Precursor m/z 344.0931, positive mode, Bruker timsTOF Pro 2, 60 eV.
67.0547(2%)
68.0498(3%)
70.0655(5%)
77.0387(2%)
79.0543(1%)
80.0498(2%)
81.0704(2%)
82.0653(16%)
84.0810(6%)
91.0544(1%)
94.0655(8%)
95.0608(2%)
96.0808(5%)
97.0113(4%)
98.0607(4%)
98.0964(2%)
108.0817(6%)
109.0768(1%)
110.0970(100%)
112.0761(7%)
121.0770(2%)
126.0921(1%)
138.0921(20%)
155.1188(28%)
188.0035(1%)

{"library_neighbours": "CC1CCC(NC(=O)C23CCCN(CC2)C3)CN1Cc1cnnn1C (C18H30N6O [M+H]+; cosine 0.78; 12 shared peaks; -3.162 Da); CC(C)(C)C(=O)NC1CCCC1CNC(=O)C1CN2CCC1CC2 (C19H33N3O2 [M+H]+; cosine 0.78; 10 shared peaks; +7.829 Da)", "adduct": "[M+H]+", "neutral_mass": "343.0854", "candidate_formulas": "C8H18ClF4N5OS (+0.4 ppm), C15H19Cl2N3O2 (+1.1 ppm), C14H15F6NS (+8.4 ppm); 89 CHNOPSFCl formulas within 10 ppm", "formula": "C15H19Cl2N3O2", "precursor_ion": "C15H20Cl2N3O2+", "fragments": "155.1188 C8H15N2O+; 138.0921 C8H12NO+; 110.0970 C7H12N+", "smiles": "CC(C(=O)Nc1cc(Cl)ccc1Cl)N1CCCC(C(N)=O)C1"}
